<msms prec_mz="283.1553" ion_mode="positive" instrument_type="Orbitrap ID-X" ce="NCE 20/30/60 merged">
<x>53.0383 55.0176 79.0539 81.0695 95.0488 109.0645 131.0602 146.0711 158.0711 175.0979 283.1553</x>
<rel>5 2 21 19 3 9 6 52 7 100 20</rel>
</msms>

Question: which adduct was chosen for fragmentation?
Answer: [M+H]+
Question: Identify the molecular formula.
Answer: C16H18N4O
Question: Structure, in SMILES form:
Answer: c1cccc(-n2cnnc2CNC(=O)C2CC23CCC3)c1
